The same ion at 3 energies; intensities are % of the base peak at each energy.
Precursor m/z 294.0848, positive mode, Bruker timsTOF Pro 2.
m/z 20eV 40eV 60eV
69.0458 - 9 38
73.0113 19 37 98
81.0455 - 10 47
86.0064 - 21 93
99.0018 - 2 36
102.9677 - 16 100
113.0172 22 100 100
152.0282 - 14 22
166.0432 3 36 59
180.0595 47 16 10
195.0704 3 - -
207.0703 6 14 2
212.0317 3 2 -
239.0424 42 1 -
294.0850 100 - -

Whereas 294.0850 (C12H16N5S2+) is the most intense fragment under gentle conditions, 113.0172 (C4H5N2S+) prevails under harsh ones.
What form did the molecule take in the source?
[M+H]+
Which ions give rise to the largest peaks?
180.0595 C8H10N3S+, 166.0432 C7H8N3S+, 152.0282 C6H6N3S+, 113.0172 C4H5N2S+, 99.0018 C3H3N2S+
Give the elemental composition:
C12H15N5S2
Which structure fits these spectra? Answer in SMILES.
C=CCn1c(Sc2nc(CC)ns2)nnc1C1CC1
